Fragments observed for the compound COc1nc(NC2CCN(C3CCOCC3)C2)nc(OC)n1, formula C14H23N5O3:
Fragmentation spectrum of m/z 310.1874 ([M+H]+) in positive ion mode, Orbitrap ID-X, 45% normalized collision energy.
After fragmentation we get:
67.054 | 34 <C5H7+>; 70.065 | 91 <C4H8N+>; 82.065 | 97 <C5H8N+>; 110.096 | 48 <C7H12N+>; 157.072 | 35 <C5H9N4O2+>; 209.103 | 56 <C9H13N4O2+>; 226.130 | 77 <C9H16N5O2+>; 310.187 | 100 <C14H24N5O3+>
